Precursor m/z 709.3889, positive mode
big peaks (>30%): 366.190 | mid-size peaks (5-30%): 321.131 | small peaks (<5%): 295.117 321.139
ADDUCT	[2M+Na]+
FORMULA	C18H25N5O2
GROUPS	amide; tertiary amine; benzene ring; pyrazole
SMILES	n1(C)ccc(NC(=O)C(=O)N(CCc2ccccc2)CCN(C)C)n1
INSTRUMENT	Bruker timsTOF Pro 2
COLLISION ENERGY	20/40/60 eV combined
CCS	271.3
